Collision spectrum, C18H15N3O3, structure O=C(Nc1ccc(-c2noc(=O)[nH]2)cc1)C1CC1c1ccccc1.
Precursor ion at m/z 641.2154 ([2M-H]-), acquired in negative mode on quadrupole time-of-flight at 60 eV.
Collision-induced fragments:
strong (>30%): 277.098 320.104
medium (5-30%): 117.070 133.039 143.049
weak (<5%): 105.045 276.113
CCS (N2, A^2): 261.0
